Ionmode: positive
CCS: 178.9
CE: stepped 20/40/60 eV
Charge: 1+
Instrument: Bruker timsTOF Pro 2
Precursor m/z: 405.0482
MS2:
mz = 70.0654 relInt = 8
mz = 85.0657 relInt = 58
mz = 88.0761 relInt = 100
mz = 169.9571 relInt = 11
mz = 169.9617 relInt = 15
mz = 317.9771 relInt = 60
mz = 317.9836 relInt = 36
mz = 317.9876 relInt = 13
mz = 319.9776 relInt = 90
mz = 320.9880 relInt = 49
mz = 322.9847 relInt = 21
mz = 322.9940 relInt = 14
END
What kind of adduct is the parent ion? [M+H]+
Calc. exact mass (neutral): 404.0405
Formula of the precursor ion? C15H22BrN2O4S+
Major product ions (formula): 88.0761 C4H10NO+; 85.0657 C5H9O+; 70.0654 C4H8N+
Suggest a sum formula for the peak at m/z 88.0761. C4H10NO+
Assigned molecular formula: C15H21BrN2O4S
Which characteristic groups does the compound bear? amide, sulfonamide, benzene ring, morpholine, aryl bromide
What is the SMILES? CC(C)CC(=O)Nc1ccc(Br)cc1S(=O)(=O)N1CCOCC1
Identify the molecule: N-[4-bromo-2-(morpholine-4-sulfonyl)phenyl]-3-methylbutanamide
